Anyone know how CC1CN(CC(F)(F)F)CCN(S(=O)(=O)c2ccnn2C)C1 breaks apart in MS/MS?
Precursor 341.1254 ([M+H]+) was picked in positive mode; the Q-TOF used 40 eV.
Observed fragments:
195.1104 6
194.1033 8
188.0494 9
167.0797 5
161.0889 5
154.0844 100
153.0656 17
152.0687 24
145.0072 34
140.0690 6
126.0531 23
112.0375 5
106.0468 4
97.0403 5
96.0815 6
84.0817 18
CCS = 165.7
